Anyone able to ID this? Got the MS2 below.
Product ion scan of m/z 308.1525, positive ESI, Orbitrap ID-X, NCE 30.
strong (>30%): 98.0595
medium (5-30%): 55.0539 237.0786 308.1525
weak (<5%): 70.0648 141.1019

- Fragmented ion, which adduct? [M+H]+
- What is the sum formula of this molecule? C16H22ClN3O
- Which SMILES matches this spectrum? Cc1ccc(Cl)cc1N1CCN(C(=O)N2CCCC2)CC1
